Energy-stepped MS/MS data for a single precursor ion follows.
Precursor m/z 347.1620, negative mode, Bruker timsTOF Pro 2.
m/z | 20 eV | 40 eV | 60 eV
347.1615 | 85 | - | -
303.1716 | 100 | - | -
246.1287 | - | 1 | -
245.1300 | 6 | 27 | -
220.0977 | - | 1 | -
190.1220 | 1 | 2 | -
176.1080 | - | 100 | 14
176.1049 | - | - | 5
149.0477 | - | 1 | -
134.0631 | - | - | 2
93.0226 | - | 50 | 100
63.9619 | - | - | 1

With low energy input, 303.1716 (C17H23N2O3-) is the prominent product ion; with high energy input, 93.0226 (C5H3NO-) is.
- Precursor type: [M-H]-
- Fragmentation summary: 303.1716 C17H23N2O3-, 245.1300 C14H17N2O2-, 176.1080 C11H14NO-, 93.0226 C5H3NO-
- what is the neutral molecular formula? C18H24N2O5
- Best-matching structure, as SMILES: O=C(O)CC1COCCN1C(=O)c1ccnc(OC2CCCCC2)c1
